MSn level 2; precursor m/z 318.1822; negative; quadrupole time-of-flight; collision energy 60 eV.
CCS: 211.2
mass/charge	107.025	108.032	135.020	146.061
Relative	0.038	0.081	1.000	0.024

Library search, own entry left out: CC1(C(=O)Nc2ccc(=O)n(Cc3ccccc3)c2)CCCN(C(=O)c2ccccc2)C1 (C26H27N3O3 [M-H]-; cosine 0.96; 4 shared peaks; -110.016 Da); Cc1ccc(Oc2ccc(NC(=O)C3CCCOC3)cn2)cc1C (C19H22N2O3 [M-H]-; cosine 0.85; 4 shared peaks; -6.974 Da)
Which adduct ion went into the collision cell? [M-H]-
Molecular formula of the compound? C17H25N3O3
Write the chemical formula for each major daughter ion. 135.020 C6H3N2O2-, 108.032 C5H4N2O-, 107.025 C5H3N2O-
Translate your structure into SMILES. CC(=O)N1CCCC(C(=O)Nc2ccc(OCC(C)C)nc2)C1
